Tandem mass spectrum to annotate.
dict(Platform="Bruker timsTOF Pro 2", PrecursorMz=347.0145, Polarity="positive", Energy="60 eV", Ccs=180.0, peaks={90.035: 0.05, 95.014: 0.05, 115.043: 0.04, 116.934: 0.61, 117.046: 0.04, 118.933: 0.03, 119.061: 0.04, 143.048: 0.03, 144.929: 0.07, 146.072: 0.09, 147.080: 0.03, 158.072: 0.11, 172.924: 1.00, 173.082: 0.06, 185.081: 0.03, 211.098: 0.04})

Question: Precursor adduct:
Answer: [M+H]+
Question: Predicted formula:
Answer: C14H11BrN4O2
Question: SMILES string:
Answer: Cn1cnc(-c2cccc(NC(=O)c3ccc(Br)o3)c2)n1
